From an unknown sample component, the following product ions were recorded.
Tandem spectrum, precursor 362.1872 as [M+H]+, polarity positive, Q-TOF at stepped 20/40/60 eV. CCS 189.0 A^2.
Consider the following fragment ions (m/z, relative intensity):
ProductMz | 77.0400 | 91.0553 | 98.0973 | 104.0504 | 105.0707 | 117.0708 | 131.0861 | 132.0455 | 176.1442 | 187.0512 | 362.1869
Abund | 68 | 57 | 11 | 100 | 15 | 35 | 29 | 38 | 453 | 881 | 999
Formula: C22H23N3O2
Smiles: O=C(c1nn(-c2ccccc2)cc1O)N1CCCC(c2ccccc2)CC1
